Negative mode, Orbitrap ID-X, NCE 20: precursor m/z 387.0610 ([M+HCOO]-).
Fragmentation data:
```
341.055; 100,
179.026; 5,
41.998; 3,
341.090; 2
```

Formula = C15H10F4N2O3
Fragments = 341.055 C15H9F4N2O3-, 41.998 CNO-
Neutral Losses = CH2O2 (formic acid from the adduct) to 341.055
Rdbe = 10
Smiles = c1cc(F)c(C(N)=O)cc1NC(=O)c1ccccc1OC(F)(F)F
